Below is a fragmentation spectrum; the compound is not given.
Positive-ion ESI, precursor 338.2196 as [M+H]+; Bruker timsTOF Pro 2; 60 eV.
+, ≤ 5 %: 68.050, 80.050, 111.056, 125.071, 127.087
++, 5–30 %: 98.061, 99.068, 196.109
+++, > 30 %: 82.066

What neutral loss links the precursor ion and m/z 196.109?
C7H14N2O
What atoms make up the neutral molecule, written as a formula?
C16H27N5O3
What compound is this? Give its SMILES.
CN1CCN(C(=O)CCN2CC(O)C(Oc3cnn(C)c3)C2)CC1
